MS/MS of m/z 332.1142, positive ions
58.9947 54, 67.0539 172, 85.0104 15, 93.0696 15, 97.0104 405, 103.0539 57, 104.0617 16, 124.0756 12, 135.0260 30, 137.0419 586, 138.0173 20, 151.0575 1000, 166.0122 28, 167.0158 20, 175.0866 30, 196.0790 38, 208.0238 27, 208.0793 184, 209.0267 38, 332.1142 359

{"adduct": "[M+H-H2O]+", "neutral_mass": "349.1170", "formula": "C18H23NO2S2", "smiles": "CC(O)(CNC(=O)C1(c2cccs2)CCCC1)Cc1ccsc1", "instrument": "Orbitrap ID-X", "collision_energy": "stepped or merged NCE 20/30/60"}
